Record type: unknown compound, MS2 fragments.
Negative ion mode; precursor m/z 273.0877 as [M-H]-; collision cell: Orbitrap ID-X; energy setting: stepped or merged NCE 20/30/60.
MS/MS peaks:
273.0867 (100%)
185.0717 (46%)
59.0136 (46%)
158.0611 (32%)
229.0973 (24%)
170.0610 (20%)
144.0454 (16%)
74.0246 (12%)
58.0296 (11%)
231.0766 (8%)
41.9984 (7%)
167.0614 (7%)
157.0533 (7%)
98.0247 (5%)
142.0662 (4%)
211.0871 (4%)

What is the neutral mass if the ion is [M-H]-? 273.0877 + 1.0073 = 274.0950 Da.
Searched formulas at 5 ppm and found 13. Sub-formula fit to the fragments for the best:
C14H14N2O4 -1.4 ppm, 100%
C8H15N6O3P +2.4 ppm, 100%
C6H16ClFN6O3 -2.4 ppm, 91%
Equal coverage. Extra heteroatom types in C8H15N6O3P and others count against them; C14H14N2O4 stands (-1.4 ppm, RDBE 9).
Which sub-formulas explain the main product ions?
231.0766 C12H11N2O3-, loss of ketene (C2H2O)
229.0973 C13H13N2O2-, loss of carbon dioxide (CO2)
185.0717 C11H9N2O-, loss of C3H4O3
170.0610 C11H8NO-, loss of C3H5NO3
158.0611 C10H8NO-, loss of C4H5NO3
144.0454 C9H6NO-, loss of C5H7NO3
74.0246 C2H4NO2-, loss of C12H9NO2; glycinate
59.0136 C2H3O2-, loss of C12H10N2O2; acetate or sugar cross-ring ion
58.0296 C2H4NO-, loss of C12H9NO3
Formula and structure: C14H14N2O4; CC(=O)NC(Cc1c[nH]c2ccccc(=O)c12)C(=O)O
Caveat: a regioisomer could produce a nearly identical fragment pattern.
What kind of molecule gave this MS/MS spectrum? Organic acids and derivatives > Carboxylic acids and derivatives > Amino acids, peptides, and analogues
